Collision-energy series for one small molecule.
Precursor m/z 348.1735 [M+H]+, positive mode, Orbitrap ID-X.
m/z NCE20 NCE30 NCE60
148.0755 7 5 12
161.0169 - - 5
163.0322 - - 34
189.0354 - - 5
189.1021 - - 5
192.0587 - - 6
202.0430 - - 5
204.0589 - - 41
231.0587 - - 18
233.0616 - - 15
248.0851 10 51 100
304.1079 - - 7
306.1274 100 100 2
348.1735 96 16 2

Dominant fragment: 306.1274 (C15H20N3O2S+) at low energy, 248.0851 (C12H14N3OS+) at high energy.
formula: C18H25N3O2S
smiles: CC(C)Sc1nc(N2CCOCC2)c2c(c1C#N)CC(C)(C)OC2
